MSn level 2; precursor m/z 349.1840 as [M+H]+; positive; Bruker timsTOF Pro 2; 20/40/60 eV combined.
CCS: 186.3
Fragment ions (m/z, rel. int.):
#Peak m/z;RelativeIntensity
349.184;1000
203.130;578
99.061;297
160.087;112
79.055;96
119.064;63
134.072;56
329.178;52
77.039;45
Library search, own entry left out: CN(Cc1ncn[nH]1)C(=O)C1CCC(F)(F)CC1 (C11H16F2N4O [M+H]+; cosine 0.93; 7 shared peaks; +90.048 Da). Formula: C18H22F2N4O. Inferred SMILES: O=C(C1CCC(F)(F)CC1)N1CCN(c2nc3ccccc3[nH]2)CC1. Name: 2-[4-(4,4-difluorocyclohexanecarbonyl)piperazin-1-yl]-1H-1,3-benzodiazole.
